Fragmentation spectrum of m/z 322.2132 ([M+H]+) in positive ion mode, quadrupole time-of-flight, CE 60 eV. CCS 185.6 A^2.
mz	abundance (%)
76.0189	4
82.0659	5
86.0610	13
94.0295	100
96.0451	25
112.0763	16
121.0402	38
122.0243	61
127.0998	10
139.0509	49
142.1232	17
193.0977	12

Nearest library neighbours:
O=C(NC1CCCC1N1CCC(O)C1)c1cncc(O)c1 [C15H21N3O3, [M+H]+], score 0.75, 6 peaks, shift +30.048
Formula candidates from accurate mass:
C14H28FN3O4 (-1.4 ppm), C17H27N3O3 (+2.1 ppm), C15H29F2N3S (+2.8 ppm), C16H32ClNO3 (-3.6 ppm), C15H26F3N3O (+9.7 ppm); 15 CHNOPSFCl formulas within 10 ppm
Give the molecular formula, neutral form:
C17H27N3O3
Main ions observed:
139.0509 C6H7N2O2+; 122.0243 C6H4NO2+; 121.0402 C6H5N2O+; 96.0451 C5H6NO+; 94.0295 C5H4NO+
Molecular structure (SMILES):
CC(C)Oc1cncc(C(=O)NC(C)(C)CN2CCOCC2)c1
